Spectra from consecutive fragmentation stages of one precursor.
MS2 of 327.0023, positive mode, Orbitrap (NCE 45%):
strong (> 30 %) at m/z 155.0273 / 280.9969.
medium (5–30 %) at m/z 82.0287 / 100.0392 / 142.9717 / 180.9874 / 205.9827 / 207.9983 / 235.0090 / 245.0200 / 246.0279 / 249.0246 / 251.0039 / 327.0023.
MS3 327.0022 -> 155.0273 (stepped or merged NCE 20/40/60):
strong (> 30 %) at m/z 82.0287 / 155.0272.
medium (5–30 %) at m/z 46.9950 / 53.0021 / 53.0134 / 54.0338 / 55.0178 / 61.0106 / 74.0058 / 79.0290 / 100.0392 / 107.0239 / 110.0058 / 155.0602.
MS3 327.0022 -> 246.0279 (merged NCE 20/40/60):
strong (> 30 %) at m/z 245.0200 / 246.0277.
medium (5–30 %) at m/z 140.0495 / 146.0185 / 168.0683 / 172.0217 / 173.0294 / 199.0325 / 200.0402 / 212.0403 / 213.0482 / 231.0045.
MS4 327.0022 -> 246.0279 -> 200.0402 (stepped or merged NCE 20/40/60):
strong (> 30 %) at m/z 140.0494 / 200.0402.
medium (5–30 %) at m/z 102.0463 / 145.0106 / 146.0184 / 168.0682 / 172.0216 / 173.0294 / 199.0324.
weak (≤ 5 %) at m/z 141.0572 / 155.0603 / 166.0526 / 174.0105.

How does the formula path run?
C13H12ClN2O2S2+ -(C7H5ClOS)-> C6H7N2OS+
C13H12ClN2O2S2+ -(CH2ClO2)-> C12H10N2S2+ -(CH2S)-> C11H8N2S+
1. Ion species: [M+H]+
2. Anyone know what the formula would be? C13H11ClN2O2S2
3. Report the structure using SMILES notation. CSc1ncc(CC(=O)O)c(Sc2ccc(Cl)cc2)n1
